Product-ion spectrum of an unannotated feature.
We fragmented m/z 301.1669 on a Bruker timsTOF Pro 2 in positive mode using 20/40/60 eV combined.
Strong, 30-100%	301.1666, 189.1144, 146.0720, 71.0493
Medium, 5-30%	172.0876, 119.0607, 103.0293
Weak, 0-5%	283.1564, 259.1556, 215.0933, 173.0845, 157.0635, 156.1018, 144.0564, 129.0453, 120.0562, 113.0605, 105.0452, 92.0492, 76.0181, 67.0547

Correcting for [M+H]+, the parent compound comes out at 301.1669 - 1.0073 = 300.1596 Da.
Candidates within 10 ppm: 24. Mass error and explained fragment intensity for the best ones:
C16H20N4O2 +3.3 ppm, 95%
C9H17FN10O +8.5 ppm, 59%
C11H18F2N8 -8.7 ppm, 78%
Result: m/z 283.1564 explained (C16H19N4O+, C16H20N4O2); not explained (C11H18F2N8).
C16H20N4O2 accounts for the largest share of fragment intensity and is selected (+3.3 ppm, RDBE 9).
Identify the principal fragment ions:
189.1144 C10H13N4+, loss of C6H8O2
173.0845 C9H9N4+, loss of C7H12O2
172.0876 C10H10N3+, loss of C6H11NO2
146.0720 C8H8N3+, loss of C8H13NO2
119.0607 C7H7N2+, loss of C9H14N2O2
103.0293 C6H3N2+, loss of C10H18N2O2
71.0493 C4H7O+, loss of C12H14N4O
Explained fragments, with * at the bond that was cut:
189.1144 *N1CCN(c2cc(C#N)ccn2)CC1
172.0876 *CCN(CC*)c1cc(C#N)ccn1
103.0293 *c1cc(C#N)ccn1
71.0493 *C1CCCO1
Result: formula C16H20N4O2, SMILES N#Cc1ccnc(N2CCN(C(=O)CC3CCCO3)CC2)c1
